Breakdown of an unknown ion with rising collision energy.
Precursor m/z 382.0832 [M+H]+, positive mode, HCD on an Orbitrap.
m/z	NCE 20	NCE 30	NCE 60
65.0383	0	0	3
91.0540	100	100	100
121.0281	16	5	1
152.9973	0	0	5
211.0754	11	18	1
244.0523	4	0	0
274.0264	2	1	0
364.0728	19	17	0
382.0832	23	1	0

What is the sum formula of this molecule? C21H16ClNO4
Report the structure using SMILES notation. c1ccccc1COc1ccc(C(=O)Nc2ccc(Cl)c(C(=O)O)c2)cc1
